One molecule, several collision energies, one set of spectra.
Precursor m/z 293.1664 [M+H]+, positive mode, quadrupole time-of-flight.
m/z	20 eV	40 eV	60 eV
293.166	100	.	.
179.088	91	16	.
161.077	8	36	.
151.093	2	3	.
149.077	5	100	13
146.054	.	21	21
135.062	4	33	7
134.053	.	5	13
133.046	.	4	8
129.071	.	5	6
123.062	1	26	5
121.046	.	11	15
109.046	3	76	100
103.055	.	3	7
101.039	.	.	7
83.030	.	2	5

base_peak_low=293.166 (C16H22FN2O2+); base_peak_high=109.046 (C7H6F+)
Provide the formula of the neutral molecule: C16H21FN2O2. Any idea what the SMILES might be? NC1CCN(C(=O)C2(c3cccc(F)c3)CCOCC2)C1.
